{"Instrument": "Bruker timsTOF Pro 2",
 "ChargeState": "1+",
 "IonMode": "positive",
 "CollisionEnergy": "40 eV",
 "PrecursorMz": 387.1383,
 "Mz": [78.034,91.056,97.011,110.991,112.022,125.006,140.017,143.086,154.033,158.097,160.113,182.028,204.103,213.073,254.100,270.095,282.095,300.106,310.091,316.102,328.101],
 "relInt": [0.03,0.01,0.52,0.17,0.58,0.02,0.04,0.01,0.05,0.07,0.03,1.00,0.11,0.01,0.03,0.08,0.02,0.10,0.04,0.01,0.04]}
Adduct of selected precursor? [M+H]+
So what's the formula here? C20H22N2O4S
Best-matching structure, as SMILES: CC(=O)NCc1ccc(C(=O)N2CCC(C(=O)O)(c3ccccc3)CC2)s1
